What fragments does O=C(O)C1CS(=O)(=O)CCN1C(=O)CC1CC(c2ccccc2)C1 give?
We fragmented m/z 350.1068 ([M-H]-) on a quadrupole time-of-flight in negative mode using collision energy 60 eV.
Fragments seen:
{67.020 <19> 80.051 <19> 83.050 <19> 108.045 <62> 110.062 <100> 129.070 <24> 157.066 <51> 214.123 <42>}
CCS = 185.0
